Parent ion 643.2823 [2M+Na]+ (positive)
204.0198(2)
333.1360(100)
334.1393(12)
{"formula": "C14H22N4O2S", "rdbe": "6", "smiles": "COC1(C)CCCN(C(=O)NCc2nnc(C3CC3)s2)C1", "name": "N-[(5-cyclopropyl-1,3,4-thiadiazol-2-yl)methyl]-3-methoxy-3-methylpiperidine-1-carboxamide", "instrument": "Bruker timsTOF Pro 2", "collision_energy": "40 eV", "ccs": "246.2"}
